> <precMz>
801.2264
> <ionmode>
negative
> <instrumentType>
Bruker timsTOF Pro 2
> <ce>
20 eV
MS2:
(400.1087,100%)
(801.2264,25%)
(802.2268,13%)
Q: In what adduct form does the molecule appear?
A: [2M-H]-
Q: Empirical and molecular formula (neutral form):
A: C18H19N5O4S
Q: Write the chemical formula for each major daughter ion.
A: 400.1087 C18H18N5O4S-
Q: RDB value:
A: 12
